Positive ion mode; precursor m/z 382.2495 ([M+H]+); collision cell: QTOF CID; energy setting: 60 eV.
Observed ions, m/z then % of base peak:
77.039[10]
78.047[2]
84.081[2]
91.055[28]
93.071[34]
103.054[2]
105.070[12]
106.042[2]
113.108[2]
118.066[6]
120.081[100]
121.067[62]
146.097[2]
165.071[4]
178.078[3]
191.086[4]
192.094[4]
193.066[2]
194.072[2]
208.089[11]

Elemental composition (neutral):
C23H31N3O2
Write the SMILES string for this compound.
C(c1ccccc1CNC(=O)Cc1cccc(OC)c1)N1CCN(CC)CC1
